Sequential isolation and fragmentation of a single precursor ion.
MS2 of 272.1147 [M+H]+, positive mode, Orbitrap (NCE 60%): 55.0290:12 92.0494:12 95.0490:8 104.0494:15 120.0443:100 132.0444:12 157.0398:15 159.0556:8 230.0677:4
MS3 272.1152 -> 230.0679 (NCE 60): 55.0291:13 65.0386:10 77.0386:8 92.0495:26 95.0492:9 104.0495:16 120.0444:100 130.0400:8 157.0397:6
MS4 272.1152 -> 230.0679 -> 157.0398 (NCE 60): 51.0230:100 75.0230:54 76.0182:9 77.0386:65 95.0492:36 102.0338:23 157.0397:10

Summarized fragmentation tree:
C13H14N5O2+ -(C3H6)-> C10H8N5O2+
Question: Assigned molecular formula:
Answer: C13H13N5O2
Question: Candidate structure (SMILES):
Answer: CCCOc1ccccc1-c1nc2[nH][nH]nc-2c(=O)n1
Question: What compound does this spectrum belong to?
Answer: Zaprinast
